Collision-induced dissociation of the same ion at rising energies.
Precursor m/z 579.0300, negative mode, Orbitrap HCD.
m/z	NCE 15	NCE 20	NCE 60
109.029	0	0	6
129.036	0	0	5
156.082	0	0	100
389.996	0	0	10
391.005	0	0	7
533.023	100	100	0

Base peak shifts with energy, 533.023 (C25H17Cl3FN2O4-) first, then 156.082 (C11H10N-) at the top of the ramp.
ADDUCT	[M+HCOO]-
FORMULA	C25H18Cl3FN2O4
NAME	Safusidenib
SMILES	Cc1cn(C(=O)c2c(-c3c(Cl)cc(Cl)cc3Cl)noc2C(C)(C)F)c2cccc(C=CC(=O)O)c12
